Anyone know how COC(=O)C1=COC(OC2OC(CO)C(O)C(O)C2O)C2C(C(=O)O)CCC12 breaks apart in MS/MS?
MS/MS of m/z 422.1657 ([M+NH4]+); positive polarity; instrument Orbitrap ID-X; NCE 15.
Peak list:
mz: [211.0604,225.0762,243.0867,260.1284]
intensity: [2,12,100,3]
